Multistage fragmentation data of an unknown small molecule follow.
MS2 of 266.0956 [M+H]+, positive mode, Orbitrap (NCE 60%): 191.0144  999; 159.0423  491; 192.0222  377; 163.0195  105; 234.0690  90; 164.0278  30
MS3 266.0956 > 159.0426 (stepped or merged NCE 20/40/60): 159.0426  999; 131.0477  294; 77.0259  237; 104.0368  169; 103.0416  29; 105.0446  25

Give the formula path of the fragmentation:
C12H16N3O2S+ -(C4H11OS)-> C8H5N3O+
FORMULA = C12H15N3O2S
CLASS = Organoheterocyclic compounds > Benzimidazoles > 2-benzimidazolylcarbamic acid esters
NAME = albendazole
SMILES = CCCSc1ccc2nc(NC(=O)OC)[nH]c2c1
